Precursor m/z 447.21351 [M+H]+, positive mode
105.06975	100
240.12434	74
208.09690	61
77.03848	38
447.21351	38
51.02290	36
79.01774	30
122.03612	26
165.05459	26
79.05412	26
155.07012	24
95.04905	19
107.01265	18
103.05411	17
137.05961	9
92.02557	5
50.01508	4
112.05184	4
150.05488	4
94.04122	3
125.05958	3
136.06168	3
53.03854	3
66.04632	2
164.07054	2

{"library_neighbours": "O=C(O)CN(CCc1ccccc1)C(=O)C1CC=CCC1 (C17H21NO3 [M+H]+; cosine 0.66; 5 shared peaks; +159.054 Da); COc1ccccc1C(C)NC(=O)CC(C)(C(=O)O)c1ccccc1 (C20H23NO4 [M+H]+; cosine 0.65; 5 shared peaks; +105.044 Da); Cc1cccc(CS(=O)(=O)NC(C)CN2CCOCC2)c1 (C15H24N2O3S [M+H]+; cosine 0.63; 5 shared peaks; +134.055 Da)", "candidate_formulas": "C16H27F5N6O3 (-0.6 ppm), C24H26N6O3 (-0.9 ppm), C21H38ClF3S2 (+1.5 ppm), C24H29ClF2N4 (+3.0 ppm), C15H33F2N6O3PS (+4.9 ppm); 84 CHNOPSFCl formulas within 5 ppm", "formula": "C24H26N6O3", "fragments": "240.12434 C13H14N5+; 208.09690 C11H14NO3+; 122.03612 C7H6O2+; 105.06975 C8H9+; 77.03848 C6H5+", "groups": "amide; methoxy; benzene ring; pyrazole; pyrimidine", "smiles": "COc1cc(OC)cc(C(=O)NCCn2ncc3c(NCCc4ccccc4)ncnc32)c1", "instrument": "Orbitrap ID-X, MSn scans merged into one pseudo-MS2", "collision_energy": "merged NCE 20/40/45/60"}
